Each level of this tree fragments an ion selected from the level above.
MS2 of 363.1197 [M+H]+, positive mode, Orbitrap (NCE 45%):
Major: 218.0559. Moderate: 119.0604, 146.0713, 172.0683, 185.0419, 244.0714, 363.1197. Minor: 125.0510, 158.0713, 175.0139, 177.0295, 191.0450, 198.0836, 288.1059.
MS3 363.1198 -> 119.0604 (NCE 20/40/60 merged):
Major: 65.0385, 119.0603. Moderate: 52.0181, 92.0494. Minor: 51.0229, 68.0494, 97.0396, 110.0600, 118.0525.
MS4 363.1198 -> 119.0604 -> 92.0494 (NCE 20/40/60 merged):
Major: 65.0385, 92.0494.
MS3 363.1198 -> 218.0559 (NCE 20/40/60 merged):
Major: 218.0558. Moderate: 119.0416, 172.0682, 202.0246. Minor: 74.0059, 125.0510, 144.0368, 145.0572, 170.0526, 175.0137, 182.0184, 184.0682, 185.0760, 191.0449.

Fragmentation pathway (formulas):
C16H17F2N6S+ -(C9H10F2N4S)-> C7H7N2+ -(CHN)-> C6H6N+
C16H17F2N6S+ -(C8H7N3)-> C8H10F2N3S+
Elemental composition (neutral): C16H16F2N6S. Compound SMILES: CSc1nc(C(F)F)cc(N2CCN(c3ccc(C#N)nc3)CC2)n1.
